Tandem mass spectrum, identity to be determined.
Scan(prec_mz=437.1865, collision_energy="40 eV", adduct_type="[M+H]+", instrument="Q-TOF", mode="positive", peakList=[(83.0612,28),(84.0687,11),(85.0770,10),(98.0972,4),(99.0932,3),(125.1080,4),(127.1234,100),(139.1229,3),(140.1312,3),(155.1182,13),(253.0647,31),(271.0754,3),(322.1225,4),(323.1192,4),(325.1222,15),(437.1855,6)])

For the [M+H]+ case the neutral comes to 437.1865 - 1.0073 = 436.1792 Da.
Elemental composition C20H28N4O5S (+2.7 ppm, RDBE 9), picked from 186 formulas within 10 ppm.
Fragment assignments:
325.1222 C15H21N2O4S+, loss of C5H8N2O
323.1192 C14H19N4O3S+, loss of C6H10O2
322.1225 C15H20N3O3S+, loss of C5H9NO2
155.1182 C8H15N2O+, loss of C12H14N2O4S
127.1234 C7H15N2+, loss of C13H14N2O5S
125.1080 C7H13N2+, loss of C13H16N2O5S
85.0770 C4H9N2+, loss of C16H20N2O5S
84.0687 C4H8N2+, loss of C16H21N2O5S
83.0612 C4H7N2+, loss of C16H22N2O5S
Substructure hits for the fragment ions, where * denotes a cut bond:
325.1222 *C(=O)c1cccc(S(=O)(=O)N2CCN(C(CC)CO)CC2)c1
322.1225 *CC(CC)N1CCN(S(=O)(=O)c2cccc(C(=O)N*)c2)CC1
155.1182 *N1CCN(C(CC)CO)CC1
127.1234 *C(CC)N1CCN(*)CC1
We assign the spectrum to N-(3,5-dimethyl-1,2-oxazol-4-yl)-3-{[4-(1-hydroxybutan-2-yl)piperazin-1-yl]sulfonyl}benzamide, formula C20H28N4O5S, SMILES CCC(CO)N1CCN(S(=O)(=O)c2cccc(C(=O)Nc3c(C)noc3C)c2)CC1.
